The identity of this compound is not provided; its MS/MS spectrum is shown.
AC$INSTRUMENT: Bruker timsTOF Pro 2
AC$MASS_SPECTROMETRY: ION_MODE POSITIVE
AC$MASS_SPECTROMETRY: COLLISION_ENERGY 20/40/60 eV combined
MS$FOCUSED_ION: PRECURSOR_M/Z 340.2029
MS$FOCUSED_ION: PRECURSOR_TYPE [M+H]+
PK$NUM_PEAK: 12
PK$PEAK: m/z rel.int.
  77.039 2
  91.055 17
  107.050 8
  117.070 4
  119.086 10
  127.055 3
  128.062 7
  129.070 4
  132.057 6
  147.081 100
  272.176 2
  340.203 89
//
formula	C20H25N3O2
smiles	c1cc2c(cc1CCN1CCCC(c3noc(C4CC4)n3)C1)CCO2
